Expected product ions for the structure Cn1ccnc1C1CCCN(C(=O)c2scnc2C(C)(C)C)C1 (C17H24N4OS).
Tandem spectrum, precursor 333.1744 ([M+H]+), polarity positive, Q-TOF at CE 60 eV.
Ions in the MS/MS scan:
79.054(0.34),96.081(0.58) = C6H10N+,106.065(0.27) = C7H8N+,107.073(0.39) = C7H9N+,
113.042(0.77),140.053(1.00) = C7H10NS+,150.038(0.28) = C8H8NS+,168.049(0.42) = C8H10NOS+
CCS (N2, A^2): 176.9
